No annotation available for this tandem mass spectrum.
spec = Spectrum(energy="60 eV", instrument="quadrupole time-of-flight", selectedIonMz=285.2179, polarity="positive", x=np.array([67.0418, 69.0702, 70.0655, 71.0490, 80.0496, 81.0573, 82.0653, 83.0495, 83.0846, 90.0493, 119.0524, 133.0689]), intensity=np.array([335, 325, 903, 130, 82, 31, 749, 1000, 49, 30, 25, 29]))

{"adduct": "[M+H]+", "formula": "C15H28N2O3", "smiles": "CC1(CNC(=O)NCC2(O)CCOC2)CCCCCC1"}
